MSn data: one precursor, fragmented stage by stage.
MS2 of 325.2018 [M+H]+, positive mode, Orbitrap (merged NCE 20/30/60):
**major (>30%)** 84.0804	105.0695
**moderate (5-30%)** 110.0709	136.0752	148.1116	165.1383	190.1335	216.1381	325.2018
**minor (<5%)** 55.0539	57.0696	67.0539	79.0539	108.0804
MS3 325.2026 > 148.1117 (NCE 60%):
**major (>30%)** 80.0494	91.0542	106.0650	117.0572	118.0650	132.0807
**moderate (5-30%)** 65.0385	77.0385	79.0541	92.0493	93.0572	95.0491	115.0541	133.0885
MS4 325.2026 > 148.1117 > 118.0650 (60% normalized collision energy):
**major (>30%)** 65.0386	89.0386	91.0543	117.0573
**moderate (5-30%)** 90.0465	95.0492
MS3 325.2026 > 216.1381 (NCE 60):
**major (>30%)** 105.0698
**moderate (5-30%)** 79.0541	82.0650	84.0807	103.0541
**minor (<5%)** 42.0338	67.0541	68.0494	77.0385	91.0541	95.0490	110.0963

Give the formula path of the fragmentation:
C19H25N4O+ -(C9H11N3O)-> C10H14N+ -(C2H6)-> C8H8N+
C19H25N4O+ -(C5H7N3)-> C14H18NO+
FORMULA	C19H24N4O
SMILES	CC=Cc1cn(C2CN(C(=O)C(C)c3ccccc3)CC2C)nn1
